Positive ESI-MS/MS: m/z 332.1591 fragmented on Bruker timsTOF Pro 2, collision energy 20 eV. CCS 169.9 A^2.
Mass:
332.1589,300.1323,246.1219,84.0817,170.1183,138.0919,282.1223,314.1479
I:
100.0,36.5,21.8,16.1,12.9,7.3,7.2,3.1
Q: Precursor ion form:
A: [M+H]+
Q: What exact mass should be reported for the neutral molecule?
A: 331.1508
Q: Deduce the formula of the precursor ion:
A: C15H21F3N3O2+
Q: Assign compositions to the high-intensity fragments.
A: 300.1323 C14H17F3N3O+; 282.1223 C14H15F3N3+; 246.1219 C11H15F3N3+; 170.1183 C9H16NO2+; 84.0817 C5H10N+
Q: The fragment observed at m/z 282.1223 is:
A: C14H15F3N3+
Q: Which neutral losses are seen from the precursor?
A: CH4O (methanol) to 300.1323
Q: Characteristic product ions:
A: 84.0817 = tetrahydropyridinium (piperidine type)
Q: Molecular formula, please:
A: C15H20F3N3O2
Q: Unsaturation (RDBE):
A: 6
Q: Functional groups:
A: amide; methoxy; pyridine; piperidine; trifluoromethyl
Q: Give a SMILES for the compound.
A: COCCC(=O)N1CCC(Nc2ccc(C(F)(F)F)cn2)CC1
